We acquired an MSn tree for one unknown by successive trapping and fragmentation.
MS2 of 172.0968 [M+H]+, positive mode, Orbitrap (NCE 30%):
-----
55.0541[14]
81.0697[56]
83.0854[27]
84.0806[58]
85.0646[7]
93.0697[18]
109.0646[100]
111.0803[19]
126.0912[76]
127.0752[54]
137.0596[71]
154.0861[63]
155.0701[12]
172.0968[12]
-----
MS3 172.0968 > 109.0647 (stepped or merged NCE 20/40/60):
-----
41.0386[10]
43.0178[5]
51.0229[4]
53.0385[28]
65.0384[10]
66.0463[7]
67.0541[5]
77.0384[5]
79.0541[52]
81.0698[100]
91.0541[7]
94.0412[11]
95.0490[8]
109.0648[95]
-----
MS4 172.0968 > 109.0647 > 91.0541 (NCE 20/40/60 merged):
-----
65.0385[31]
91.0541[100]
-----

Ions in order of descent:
C8H14NO3+ -(CH5NO2)-> C7H9O+ -(H2O)-> C7H7+
1. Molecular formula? C8H13NO3
2. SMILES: CC1(CCC(=O)O)CCC(=O)N1
